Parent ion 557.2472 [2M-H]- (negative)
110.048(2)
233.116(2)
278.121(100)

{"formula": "C15H18FNO3", "precursor_ion": "C30H35F2N2O6-", "instrument": "Bruker timsTOF Pro 2", "collision_energy": "20 eV", "ccs": "225.0"}
